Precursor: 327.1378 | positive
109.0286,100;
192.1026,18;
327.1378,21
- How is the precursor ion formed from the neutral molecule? [M+H]+
- neutral_monoisotopic_mass: 326.1300
- Formula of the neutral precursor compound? C15H22N2O4S
- What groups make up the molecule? amide, sulfone, tertiary amine, piperidine, furan
- Enter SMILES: C1CS(=O)(=O)CCN1C1CCN(C(=O)c2ccoc2C)CC1
- MS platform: Bruker timsTOF Pro 2
- Collision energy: 20/40/60 eV combined
- Collision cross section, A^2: 171.2
